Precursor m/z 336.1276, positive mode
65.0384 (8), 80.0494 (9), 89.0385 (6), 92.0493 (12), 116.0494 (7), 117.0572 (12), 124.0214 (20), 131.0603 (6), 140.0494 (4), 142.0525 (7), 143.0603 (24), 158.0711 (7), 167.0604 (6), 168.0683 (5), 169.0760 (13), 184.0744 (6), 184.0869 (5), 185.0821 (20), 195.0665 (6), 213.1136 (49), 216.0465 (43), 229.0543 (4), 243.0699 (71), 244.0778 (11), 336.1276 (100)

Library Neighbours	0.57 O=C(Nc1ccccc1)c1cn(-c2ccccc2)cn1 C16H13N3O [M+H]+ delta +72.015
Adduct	[M+H]+
Neutral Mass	335.1205
Formula	C18H17N5S
Fragments	243.0699 C12H11N4S+, 216.0465 C10H8N4S+, 213.1136 C12H13N4+, 185.0821 C10H9N4+, 124.0214 C6H6NS+
Rdbe	13
Smiles	CCn1c(SCc2cccnc2)nnc1-c1c[nH]c2ccccc12
Instrument	Orbitrap ID-X, MSn scans merged into one pseudo-MS2
Collision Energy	NCE 20/40/45/60 merged
